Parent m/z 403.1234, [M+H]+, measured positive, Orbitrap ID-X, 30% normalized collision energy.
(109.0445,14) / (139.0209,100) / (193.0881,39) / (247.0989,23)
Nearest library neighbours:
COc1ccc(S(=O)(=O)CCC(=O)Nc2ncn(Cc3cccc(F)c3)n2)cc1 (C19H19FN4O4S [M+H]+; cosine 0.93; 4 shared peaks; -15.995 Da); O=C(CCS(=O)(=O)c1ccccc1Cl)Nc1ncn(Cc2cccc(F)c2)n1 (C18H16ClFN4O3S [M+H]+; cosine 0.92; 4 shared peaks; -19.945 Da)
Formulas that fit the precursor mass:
C19H19FN4O3S (-0.2 ppm), C27H15FN2O (-1.8 ppm), C12H23ClN4O9 (+1.9 ppm), C11H23N4O10P (+2.3 ppm), C15H25Cl2F5O2 (+2.4 ppm); 89 CHNOPSFCl formulas within 5 ppm
Write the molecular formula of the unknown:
C19H19FN4O3S
Main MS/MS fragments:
247.0989 C12H12FN4O+, 193.0881 C9H10FN4+, 139.0209 C7H7OS+, 109.0445 C7H6F+
Double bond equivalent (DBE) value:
12
Structure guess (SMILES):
Cc1ccc(S(=O)(=O)CCC(=O)Nc2ncn(Cc3cccc(F)c3)n2)cc1
